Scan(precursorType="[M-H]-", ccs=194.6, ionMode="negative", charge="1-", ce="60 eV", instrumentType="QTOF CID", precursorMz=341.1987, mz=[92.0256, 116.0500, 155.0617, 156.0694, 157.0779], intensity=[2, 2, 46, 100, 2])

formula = C19H26N4O2
smiles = C1CN(C(=O)OC(C)C)CCC1NC(c1ccccc1)c1ncc[nH]1
